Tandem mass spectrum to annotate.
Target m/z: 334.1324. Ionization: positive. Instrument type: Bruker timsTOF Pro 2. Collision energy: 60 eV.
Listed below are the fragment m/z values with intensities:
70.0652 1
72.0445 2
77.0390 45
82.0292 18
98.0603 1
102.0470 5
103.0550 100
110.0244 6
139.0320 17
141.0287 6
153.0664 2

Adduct [M+H]+ -> M = 334.1324 - 1.0073 = 333.1251 Da
Taking C17H20ClN3O2 from the 59 candidates at 10 ppm (+2.2 ppm error, RDBE 9).
Product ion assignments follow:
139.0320 C8H8Cl+, loss of C9H13N3O2
110.0244 C5H4NO2+, loss of C12H17ClN2
103.0550 C8H7+, loss of C9H14ClN3O2
102.0470 C8H6+, loss of C9H15ClN3O2
82.0292 C4H4NO+, loss of C13H17ClN2O
77.0390 C6H5+, loss of C11H16ClN3O2; phenyl
With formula C17H20ClN3O2, the structure that explains the spectrum is Cc1cc(C(=O)N2CCN(C(C)c3cccc(Cl)c3)CC2)on1.
